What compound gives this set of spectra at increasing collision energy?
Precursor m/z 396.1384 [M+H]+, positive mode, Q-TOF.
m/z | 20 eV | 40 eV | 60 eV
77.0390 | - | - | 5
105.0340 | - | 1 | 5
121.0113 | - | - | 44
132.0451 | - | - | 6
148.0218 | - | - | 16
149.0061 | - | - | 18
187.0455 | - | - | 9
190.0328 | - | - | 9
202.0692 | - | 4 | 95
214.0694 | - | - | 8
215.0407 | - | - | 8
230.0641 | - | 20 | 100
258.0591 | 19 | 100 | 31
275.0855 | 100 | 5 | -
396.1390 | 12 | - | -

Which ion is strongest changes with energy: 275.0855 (C14H15N2O2S+) at the low end, 230.0641 (C13H12NOS+) at the high end.
{"fragments": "275.0855 C14H15N2O2S+; 258.0591 C14H12NO2S+; 230.0641 C13H12NOS+; 202.0692 C12H12NS+; 148.0218 C8H6NS+; 121.0113 C7H5S+", "formula": "C21H21N3O3S", "smiles": "CCC(C)(NC(=O)c1ccccc1)c1nc(-c2ccc(O)c(C(N)=O)c2)cs1", "name": "2-hydroxy-5-{2-[2-(phenylformamido)butan-2-yl]-1,3-thiazol-4-yl}benzamide"}
